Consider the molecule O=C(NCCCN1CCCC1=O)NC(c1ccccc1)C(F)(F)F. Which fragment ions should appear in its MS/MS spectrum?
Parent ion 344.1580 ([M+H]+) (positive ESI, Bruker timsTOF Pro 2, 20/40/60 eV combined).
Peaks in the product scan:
dominant (over 30%): 169.0977 [C8H13N2O2+]; 126.0917 [C7H12NO+]; 98.0603 [C5H8NO+]
intermediate (5 to 30%): 159.0419 [C8H6F3+]; 70.0651 [C4H8N+]
minor (up to 5%): 109.0450; 69.0336 [C4H5O+]
